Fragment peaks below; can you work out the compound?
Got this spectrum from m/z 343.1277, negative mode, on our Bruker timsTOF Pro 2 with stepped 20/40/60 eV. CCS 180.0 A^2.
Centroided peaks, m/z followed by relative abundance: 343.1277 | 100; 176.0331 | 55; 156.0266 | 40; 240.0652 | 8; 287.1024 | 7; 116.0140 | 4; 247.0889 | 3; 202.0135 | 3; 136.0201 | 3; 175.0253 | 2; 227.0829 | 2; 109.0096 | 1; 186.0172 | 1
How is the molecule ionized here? [M-H]-
Anyone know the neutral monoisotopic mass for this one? 344.1348
Formula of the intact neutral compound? C16H19F3N2O3
Functional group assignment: amide; phenol; benzene ring; piperidine; trifluoromethyl
Structure, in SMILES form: C(=O)(Nc1cc(C(F)(F)F)ccc1O)C1CCCN(C(=O)CC)C1
